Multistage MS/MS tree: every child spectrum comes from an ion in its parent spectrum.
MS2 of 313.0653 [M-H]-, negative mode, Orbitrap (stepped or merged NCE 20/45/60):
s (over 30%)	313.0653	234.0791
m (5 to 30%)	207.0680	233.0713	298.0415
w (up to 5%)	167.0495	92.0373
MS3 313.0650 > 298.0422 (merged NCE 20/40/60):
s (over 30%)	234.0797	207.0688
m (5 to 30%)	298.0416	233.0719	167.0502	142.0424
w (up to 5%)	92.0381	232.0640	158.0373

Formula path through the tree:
C16H13N2O3S- -(CH3)-> C15H10N2O3S-
Formula:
C16H14N2O3S
Give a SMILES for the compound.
c12ccccc1c(OC)ccc2S(=O)(=O)Nc1ccncc1
